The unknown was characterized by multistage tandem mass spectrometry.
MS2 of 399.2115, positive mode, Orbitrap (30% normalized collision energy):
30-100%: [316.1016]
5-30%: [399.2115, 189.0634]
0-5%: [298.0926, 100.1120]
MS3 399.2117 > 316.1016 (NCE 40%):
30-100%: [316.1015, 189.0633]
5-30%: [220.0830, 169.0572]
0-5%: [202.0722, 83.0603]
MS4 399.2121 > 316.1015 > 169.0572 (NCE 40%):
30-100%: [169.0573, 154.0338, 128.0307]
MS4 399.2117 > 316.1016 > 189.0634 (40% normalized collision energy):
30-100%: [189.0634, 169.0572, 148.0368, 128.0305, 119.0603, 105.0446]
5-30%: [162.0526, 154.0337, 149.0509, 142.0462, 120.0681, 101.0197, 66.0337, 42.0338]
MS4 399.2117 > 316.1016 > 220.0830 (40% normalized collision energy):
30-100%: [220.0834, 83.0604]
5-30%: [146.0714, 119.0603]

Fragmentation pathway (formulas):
C18H26F3N6O+ -(C3H14FN)-> C15H12F2N5O+ -(C7H5N3O)-> C8H7F2N2+
So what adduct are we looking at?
[M+H]+
Elemental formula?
C18H25F3N6O
What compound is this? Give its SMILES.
CCCN(CCC)C(=O)c1cc2n(n1)C(C(F)(F)F)CC(c1cnn(C)c1)N2
